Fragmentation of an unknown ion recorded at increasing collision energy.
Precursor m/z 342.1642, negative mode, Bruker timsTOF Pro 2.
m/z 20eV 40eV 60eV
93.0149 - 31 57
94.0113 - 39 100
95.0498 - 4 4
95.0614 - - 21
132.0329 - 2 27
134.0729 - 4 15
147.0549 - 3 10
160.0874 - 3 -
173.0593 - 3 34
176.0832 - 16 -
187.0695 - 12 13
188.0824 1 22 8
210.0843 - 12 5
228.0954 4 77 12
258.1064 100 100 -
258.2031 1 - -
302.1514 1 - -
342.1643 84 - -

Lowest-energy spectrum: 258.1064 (C11H14F2N3O2-) on top. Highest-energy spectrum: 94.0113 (C2H2F2NO-) on top.
adduct	[M-H]-
fragments	258.1064 C11H14F2N3O2-; 228.0954 C10H12F2N3O-; 210.0843 C10H10F2N3-; 188.0824 C10H10N3O-; 176.0832 C9H10N3O-; 134.0729 C7H8N3-; 132.0329 C7H4N2O-; 95.0614 C5H7N2-
formula	C16H23F2N3O3
smiles	Cc1c(C2OCCC2NC(=O)C(F)(F)C2(O)CCCC2)cnn1C
